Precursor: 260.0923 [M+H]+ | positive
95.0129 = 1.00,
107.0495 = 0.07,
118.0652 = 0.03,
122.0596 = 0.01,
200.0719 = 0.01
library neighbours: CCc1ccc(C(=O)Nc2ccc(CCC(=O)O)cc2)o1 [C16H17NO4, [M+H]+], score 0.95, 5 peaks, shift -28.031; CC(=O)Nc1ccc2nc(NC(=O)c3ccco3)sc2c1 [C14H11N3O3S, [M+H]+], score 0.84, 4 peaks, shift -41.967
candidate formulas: C14H13NO4 (+2.2 ppm), C9H14ClN5O2 (+5.5 ppm), C12H10FN5O (-7.4 ppm); 22 CHNOPSFCl formulas within 10 ppm
formula: C14H13NO4
fragments: 95.0129 C5H3O2+
smiles: c1(CCC(=O)O)ccc(NC(=O)c2ccoc2)cc1
name: 3-[4-(furan-3-amido)phenyl]propanoic acid
instrument: Bruker timsTOF Pro 2
collision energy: 40 eV
ccs: 160.0
